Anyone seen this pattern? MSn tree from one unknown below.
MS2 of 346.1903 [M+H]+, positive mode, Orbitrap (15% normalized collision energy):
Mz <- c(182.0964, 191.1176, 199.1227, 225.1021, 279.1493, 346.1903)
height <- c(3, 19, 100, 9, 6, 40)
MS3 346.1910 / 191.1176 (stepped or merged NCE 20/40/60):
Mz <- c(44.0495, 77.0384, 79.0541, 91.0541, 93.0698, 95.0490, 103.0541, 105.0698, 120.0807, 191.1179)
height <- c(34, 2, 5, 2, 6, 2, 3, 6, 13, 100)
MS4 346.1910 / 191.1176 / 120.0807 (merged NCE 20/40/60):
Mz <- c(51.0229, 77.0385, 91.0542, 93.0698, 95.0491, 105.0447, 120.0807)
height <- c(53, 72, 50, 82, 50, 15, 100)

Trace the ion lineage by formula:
C22H24N3O+, minus C11H9N gives C11H15N2O+, minus C3H5NO gives C8H10N+
- Composition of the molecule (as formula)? C22H23N3O
- 2D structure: Cc1ccc(NC(=O)N2CCn3cccc3C2c2ccccc2)cc1C
